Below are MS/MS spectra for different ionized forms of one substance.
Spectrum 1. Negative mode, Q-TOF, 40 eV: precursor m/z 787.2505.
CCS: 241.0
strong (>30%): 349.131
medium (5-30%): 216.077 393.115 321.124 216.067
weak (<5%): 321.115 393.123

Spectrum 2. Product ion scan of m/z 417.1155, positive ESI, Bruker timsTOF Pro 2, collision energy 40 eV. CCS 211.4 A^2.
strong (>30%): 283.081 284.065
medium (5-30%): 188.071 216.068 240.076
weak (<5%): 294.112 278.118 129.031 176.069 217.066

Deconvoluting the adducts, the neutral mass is 394.1289 from 787.2505 as [2M-H]-; 394.1263 from 417.1155 as [M+Na]+.
Q: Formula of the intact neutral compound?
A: C20H18N4O5
Q: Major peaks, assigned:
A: from the [2M-H]- precursor, 349.131 C19H17N4O3-; 216.077 C11H10N3O2-
Q: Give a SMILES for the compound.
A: Cc1c(C(=O)NC(C(=O)O)c2ccccc2)nnn1-c1ccc2c(c1)OCCO2
